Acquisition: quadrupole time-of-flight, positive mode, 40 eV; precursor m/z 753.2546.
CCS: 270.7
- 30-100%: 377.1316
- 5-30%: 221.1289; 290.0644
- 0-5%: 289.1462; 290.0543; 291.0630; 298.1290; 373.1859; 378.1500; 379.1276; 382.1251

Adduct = [2M+H]+
Formula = C19H18F2N2O4
Smiles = Cc1c(NC(=O)c2c(O)cc(F)cc2F)cccc1C(=O)N1CCOCC1
Name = 2,4-difluoro-6-hydroxy-N-[2-methyl-3-(morpholine-4-carbonyl)phenyl]benzamide
